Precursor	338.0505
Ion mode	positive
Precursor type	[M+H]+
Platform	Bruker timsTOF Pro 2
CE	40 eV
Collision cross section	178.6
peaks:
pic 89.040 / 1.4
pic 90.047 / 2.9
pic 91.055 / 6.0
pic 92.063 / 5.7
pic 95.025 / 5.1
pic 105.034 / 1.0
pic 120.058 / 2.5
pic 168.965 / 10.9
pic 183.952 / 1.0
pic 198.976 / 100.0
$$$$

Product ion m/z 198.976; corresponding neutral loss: C6H9N3O
Indicative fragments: 91.055 = benzyl/tropylium
Provide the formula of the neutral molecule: C14H16BrN3O2
Compute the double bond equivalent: 8
Which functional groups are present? amide, methoxy, benzene ring, pyrazole, aryl bromide
Please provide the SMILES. CCn1nccc1C(=O)NCc1cc(Br)cc(OC)c1
